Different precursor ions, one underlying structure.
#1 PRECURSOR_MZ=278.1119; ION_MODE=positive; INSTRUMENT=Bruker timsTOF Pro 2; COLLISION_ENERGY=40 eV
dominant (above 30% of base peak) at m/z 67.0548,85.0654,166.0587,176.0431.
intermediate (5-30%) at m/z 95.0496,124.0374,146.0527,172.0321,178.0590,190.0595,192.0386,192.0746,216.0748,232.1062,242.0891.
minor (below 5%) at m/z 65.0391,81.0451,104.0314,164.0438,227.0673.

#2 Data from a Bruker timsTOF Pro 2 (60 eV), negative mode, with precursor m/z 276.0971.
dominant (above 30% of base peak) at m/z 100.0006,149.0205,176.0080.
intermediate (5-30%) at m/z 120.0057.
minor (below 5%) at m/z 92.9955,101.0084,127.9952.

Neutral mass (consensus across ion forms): 277.1046 from 278.1119 as [M+H]+; 277.1044 from 276.0971 as [M-H]-
{"formula": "C11H14F3N3O2", "fragments": "from the [M-H]- precursor, 176.0080 C5HF3N3O-, 120.0057 C4HF3N-", "name": "N-[1-methyl-5-(trifluoromethyl)-1H-pyrazol-3-yl]oxane-4-carboxamide", "smiles": "O1CCC(C(=O)Nc2cc(C(F)(F)F)n(C)n2)CC1"}
